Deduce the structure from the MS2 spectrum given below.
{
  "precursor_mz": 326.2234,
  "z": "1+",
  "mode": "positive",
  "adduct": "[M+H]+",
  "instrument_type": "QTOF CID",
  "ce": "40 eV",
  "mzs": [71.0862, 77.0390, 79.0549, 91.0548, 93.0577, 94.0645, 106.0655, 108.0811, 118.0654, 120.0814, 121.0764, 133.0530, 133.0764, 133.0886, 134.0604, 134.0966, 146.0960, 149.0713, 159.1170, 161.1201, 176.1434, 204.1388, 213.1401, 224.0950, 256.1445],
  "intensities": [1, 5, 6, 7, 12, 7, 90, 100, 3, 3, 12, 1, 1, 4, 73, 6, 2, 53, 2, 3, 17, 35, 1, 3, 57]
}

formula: C20H27N3O
smiles: Cc1cnccc1CNC(=O)c1cccc(NC(C)C(C)C)c1C
